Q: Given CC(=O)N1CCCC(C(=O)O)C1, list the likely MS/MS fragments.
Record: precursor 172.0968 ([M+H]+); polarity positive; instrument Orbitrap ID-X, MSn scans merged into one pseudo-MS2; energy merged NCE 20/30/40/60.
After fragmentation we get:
43.0177;0.13,56.0493;0.24,84.0805;0.72,112.0755;1.00,126.0911;0.32,130.0861;0.21,154.0859;0.65,172.0966;0.24
